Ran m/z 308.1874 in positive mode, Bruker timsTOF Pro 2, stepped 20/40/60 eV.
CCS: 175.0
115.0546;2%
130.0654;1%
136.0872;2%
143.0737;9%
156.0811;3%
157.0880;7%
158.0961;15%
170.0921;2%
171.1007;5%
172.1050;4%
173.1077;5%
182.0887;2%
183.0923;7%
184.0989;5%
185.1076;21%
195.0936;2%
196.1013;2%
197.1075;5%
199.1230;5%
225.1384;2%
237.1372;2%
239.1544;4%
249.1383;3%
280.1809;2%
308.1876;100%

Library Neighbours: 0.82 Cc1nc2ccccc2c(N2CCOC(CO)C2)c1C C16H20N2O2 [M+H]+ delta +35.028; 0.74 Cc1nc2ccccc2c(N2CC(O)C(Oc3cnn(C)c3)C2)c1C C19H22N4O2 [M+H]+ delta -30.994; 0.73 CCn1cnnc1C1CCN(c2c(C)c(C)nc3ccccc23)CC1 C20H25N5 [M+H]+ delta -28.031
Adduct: [M+H]+
Neutral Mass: 307.1797
Formula: C18H21N5
Fragments: 185.1076 C12H13N2+, 183.0923 C12H11N2+, 158.0961 C11H12N+, 157.0880 C11H11N+, 143.0737 C10H9N+
Smiles: Cc1nc2ccccc2c(N2CCC(c3nnc[nH]3)CC2)c1C
